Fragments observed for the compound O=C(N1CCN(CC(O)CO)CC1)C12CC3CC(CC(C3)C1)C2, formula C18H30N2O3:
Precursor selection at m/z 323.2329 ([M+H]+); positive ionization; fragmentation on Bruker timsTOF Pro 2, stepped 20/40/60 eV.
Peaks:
135.118 / 999 = C10H15+
323.234 / 910 = C18H31N2O3+
93.071 / 62 = C7H9+
107.087 / 51 = C8H11+
79.055 / 34 = C6H7+
143.119 / 25 = C7H15N2O+
